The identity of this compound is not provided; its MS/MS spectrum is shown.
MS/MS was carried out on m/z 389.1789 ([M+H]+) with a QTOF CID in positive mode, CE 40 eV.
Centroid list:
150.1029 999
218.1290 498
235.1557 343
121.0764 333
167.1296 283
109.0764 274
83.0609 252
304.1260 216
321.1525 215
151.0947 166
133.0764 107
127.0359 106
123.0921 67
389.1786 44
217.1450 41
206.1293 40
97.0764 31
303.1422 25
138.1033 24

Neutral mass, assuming [M+H]+: 389.1789 - 1.0073 = 388.1716 Da.
Elemental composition C20H22F2N4O2 (+1.4 ppm, RDBE 11), picked from 100 formulas within 10 ppm.
Observed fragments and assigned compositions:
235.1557 C12H19N4O+, loss of C8H4F2O
218.1290 C12H16N3O+, loss of C8H7F2NO
167.1296 C8H15N4+, loss of C12H8F2O2
150.1029 C8H12N3+, loss of C12H11F2NO2
121.0764 C7H9N2+, loss of C13H14F2N2O2
Output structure Cn1ccnc1C1CN(C(=O)Cc2cc(F)ccc2F)CC1NC(=O)C1CC1, formula C20H22F2N4O2.
Other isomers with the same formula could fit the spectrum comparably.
